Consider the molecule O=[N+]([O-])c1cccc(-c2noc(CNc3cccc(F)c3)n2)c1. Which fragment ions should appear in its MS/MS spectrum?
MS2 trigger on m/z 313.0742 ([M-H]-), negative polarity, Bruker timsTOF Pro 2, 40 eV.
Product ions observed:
above 30% of base peak: 203.034 [C9H5N3O3-]
5-30%: 118.032; 118.028
below 5%: 135.035; 110.041 [C6H5FN-]
